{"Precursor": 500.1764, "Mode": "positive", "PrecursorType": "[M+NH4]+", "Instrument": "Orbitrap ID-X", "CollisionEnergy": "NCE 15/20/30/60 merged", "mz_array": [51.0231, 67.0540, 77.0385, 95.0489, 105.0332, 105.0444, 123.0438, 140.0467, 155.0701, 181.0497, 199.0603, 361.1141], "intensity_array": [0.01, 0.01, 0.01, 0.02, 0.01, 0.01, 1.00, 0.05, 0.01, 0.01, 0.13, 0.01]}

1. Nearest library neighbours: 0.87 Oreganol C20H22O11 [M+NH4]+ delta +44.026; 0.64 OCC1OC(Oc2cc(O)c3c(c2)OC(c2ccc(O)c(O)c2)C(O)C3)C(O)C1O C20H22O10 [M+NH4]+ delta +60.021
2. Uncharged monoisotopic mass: 482.1424
3. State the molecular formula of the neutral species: C22H26O12
4. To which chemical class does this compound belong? Tannins / Hydrolyzable tannins
5. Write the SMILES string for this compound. COc1cc(C(=O)OCc2ccc(OC3OC(CO)C(O)C(O)C3O)c(O)c2)cc(OC)c1O
